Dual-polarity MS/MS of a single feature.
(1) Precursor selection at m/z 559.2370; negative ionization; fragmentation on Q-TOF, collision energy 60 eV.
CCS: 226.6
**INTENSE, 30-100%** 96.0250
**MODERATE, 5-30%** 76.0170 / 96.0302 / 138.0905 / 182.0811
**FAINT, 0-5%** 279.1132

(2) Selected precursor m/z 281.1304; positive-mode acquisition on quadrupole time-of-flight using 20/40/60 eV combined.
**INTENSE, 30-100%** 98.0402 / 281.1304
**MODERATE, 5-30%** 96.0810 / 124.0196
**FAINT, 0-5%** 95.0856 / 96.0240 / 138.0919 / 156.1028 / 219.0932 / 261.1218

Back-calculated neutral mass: 280.1221 from 559.2370 as [2M-H]-, 280.1231 from 281.1304 as [M+H]+.
Formula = C14H17FN2O3
Fragments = from the [M+H]+ precursor, 219.0932 C12H12FN2O+; 124.0196 C6H3FNO+; 98.0402 C5H5FN+; 96.0810 C6H10N+; 95.0856 C7H11+
Smiles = C1CCN(C(=O)c2ccncc2F)CCC1CC(=O)O
Name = 2-[1-(3-fluoropyridine-4-carbonyl)azepan-4-yl]acetic acid
